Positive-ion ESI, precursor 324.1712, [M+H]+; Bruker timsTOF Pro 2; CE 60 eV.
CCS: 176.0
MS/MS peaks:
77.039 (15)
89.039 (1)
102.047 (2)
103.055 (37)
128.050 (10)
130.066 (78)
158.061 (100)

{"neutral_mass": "323.1634", "precursor_ion": "C19H22N3O2+", "fragments": "158.061 C10H8NO+; 130.066 C9H8N+; 77.039 C6H5+", "diagnostic_ions": "130.066 = indolylmethyl (quinolinium), 77.039 = phenyl", "formula": "C19H21N3O2", "rdbe": "11", "groups": "amide, methoxy, benzene ring, pyridine, indole", "smiles": "COCCN(Cc1ccccn1)C(=O)c1cn(C)c2ccccc12"}
